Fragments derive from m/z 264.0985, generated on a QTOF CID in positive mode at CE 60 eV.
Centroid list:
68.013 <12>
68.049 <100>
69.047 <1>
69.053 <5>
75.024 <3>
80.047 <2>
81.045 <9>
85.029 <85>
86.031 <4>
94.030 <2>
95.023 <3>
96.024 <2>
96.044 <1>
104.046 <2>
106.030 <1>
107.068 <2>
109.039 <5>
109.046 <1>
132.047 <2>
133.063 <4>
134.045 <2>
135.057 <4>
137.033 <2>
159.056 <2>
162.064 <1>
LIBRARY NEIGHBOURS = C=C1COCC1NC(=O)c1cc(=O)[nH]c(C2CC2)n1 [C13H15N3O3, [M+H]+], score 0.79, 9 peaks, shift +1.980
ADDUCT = [M+H]+
CANDIDATE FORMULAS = C12H13N3O4 (+2.3 ppm), C13H9N7 (-2.7 ppm), C7H14ClN7O2 (+5.6 ppm), C12H13F4NO (-8.0 ppm); 21 CHNOPSFCl formulas within 10 ppm
FORMULA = C12H13N3O4
GROUPS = lactone, amide, pyrimidine
SMILES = O=C1CC(NC(=O)c2cc(=O)[nH]c(C3CC3)n2)CO1
